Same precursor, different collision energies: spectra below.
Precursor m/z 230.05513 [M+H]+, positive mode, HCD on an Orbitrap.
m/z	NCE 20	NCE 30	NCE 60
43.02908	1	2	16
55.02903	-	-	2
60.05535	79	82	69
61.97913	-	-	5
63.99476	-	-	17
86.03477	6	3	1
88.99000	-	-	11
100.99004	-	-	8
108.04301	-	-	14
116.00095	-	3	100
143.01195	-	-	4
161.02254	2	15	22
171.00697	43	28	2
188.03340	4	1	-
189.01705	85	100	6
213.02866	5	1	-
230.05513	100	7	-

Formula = C6H8ClN7O
Class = Organoheterocyclic compounds > Diazines > Pyrazines
Smiles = N(C(=O)c1nc(Cl)c(N)nc1N)=C(N)N
Name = Amiloride
